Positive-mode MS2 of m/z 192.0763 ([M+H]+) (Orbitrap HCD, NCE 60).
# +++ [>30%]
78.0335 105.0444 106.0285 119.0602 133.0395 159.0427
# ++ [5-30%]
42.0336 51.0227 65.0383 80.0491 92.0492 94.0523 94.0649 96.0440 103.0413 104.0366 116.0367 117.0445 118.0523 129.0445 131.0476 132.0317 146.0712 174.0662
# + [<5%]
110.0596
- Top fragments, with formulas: 174.0662 C9H8N3O+, 159.0427 C8H5N3O+, 146.0712 C8H8N3+, 131.0476 C7H5N3+, 129.0445 C8H5N2+, 116.0367 C7H4N2+, 78.0335 C5H4N+, 51.0227 C4H3+
- m/z 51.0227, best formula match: C4H3+
- Which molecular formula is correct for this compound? C9H9N3O2
- Inferred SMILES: Cn1cc(-c2c[nH]cc2C(=O)O)cn1
